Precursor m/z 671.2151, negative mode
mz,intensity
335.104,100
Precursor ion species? [2M-H]-
From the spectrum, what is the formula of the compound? C19H16N2O4
Which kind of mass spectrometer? Bruker timsTOF Pro 2
Collision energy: 20 eV
CCS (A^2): 247.1
